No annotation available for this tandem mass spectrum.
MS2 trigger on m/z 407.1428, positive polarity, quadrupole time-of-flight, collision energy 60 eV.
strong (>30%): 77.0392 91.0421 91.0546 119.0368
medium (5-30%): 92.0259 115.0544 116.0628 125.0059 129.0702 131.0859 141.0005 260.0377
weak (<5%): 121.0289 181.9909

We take [M+H]+, so the intact neutral weighs 407.1428 - 1.0073 = 406.1355 Da.
Even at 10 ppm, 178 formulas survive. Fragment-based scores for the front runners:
C15H24ClFN6O2S +0.3 ppm, 96%
C23H22N2O3S +1.0 ppm, 97%
C20H23FN2O4S -1.8 ppm, 97%
C13H20F2N8O3S +2.0 ppm, 97%
Tie-break: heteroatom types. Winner C23H22N2O3S (+1.0 ppm, RDBE 14); runner-up C20H23FN2O4S needs more element kinds.
Explained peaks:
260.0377 C13H10NO3S+, loss of C10H13N
141.0005 C6H5O2S+, loss of C17H18N2O
131.0859 C10H11+, loss of C13H12N2O3S
125.0059 C6H5OS+, loss of C17H18N2O2
119.0368 C7H5NO+, loss of C16H18NO2S
116.0628 C9H8+, loss of C14H15N2O3S
91.0546 C7H7+, loss of C16H16N2O3S; benzyl/tropylium
91.0421 C6H5N+, loss of C17H18NO3S
77.0392 C6H5+, loss of C17H18N2O3S; phenyl
Pretty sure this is N-[4-(2-phenylpyrrolidine-1-carbonyl)phenyl]benzenesulfonamide, C23H22N2O3S, SMILES c1cccc(C2CCCN2C(=O)c2ccc(NS(=O)(=O)c3ccccc3)cc2)c1.
